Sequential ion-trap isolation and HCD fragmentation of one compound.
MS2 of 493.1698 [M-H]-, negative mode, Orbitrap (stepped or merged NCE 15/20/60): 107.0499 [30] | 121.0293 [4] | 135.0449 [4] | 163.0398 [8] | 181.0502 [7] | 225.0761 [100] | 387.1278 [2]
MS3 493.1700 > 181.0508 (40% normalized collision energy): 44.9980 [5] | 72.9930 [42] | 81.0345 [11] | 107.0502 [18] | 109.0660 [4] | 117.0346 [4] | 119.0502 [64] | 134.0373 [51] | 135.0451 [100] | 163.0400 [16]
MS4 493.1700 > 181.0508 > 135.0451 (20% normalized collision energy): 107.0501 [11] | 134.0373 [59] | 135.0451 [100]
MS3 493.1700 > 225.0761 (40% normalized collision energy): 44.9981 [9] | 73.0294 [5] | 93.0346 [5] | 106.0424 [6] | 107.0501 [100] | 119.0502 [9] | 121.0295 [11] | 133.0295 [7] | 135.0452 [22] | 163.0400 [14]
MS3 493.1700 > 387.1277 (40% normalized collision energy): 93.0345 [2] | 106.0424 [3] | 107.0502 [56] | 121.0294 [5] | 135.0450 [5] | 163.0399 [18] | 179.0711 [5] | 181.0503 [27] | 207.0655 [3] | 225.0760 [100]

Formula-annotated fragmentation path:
C24H29O11- -(C15H20O7)-> C9H9O4- -(CH2O2)-> C8H7O2-
C24H29O11- -(C13H16O6)-> C11H13O5-
C24H29O11- -(C7H6O)-> C17H23O10-
Formula	C24H30O11
Class	Organic oxygen compounds > Organooxygen compounds > Carbohydrates and carbohydrate conjugates
Name	challenge-204
Smiles	CC(O)C(O)(Cc1ccc(O)cc1)C(=O)OCc1ccc(OC2OC(CO)C(O)C(O)C2O)cc1
